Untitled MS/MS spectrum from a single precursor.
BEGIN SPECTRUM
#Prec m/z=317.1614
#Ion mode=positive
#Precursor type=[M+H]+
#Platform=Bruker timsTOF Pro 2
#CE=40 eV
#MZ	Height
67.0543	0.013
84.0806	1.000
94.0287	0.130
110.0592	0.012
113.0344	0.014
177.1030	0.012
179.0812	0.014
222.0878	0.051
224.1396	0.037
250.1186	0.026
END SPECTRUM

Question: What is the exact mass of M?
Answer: 316.1535
Question: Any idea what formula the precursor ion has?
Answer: C16H21N4O3+
Question: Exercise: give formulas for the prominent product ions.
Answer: 222.0878 C10H12N3O3+, 94.0287 C5H4NO+, 84.0806 C5H10N+
Question: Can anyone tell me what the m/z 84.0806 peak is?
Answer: C5H10N+
Question: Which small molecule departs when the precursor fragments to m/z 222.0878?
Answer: C6H9N
Question: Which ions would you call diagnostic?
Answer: 84.0806 = tetrahydropyridinium (piperidine type)
Question: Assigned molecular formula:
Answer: C16H20N4O3
Question: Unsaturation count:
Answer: 9
Question: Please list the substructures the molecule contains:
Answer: ester; amide; piperidine; pyrazole
Question: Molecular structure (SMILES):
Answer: CCOC(=O)c1cnn(C2CCCN(C(=O)c3ccc[nH]3)C2)c1
